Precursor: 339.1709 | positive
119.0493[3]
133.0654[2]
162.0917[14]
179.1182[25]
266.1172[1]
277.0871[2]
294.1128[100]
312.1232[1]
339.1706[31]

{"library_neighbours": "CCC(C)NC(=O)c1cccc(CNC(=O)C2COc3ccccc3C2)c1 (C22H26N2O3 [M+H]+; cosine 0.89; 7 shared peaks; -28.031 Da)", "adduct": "[M+H]+", "neutral_mass": "338.1630", "candidate_formulas": "C15H25F3N2OS (-1.0 ppm), C20H22N2O3 (+1.7 ppm), C12H23F5N2O3 (+2.2 ppm), C14H23N6O2P (+4.8 ppm), C15H31ClN2S2 (+5.6 ppm); 44 CHNOPSFCl formulas within 10 ppm", "formula": "C20H22N2O3", "fragments": "294.1128 C18H16NO3+, 179.1182 C10H15N2O+, 162.0917 C10H12NO+, 119.0493 C8H7O+", "smiles": "CCNC(=O)c1cccc(CNC(=O)C2COc3ccccc3C2)c1", "instrument": "Bruker timsTOF Pro 2", "collision_energy": "20 eV", "ccs": "176.7"}
